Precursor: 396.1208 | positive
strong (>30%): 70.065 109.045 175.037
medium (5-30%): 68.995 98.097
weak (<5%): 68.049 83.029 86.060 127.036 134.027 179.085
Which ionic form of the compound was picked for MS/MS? [M+H]+. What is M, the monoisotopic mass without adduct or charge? 395.1127. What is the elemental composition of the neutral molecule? C15H20F3N3O4S. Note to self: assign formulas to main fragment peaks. 175.037 C8H6F3O+, 70.065 C4H8N+, 68.995 CF3+. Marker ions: 70.065 = pyrrolinium (proline/pyrrolidine immonium). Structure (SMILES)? CCNS(=O)(=O)C1CCN(C(=O)NCc2ccc(OC(F)(F)F)cc2)C1. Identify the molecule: 3-(ethylsulfamoyl)-N-{[4-(trifluoromethoxy)phenyl]methyl}pyrrolidine-1-carboxamide. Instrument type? Bruker timsTOF Pro 2. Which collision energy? 60 eV. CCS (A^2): 187.6.
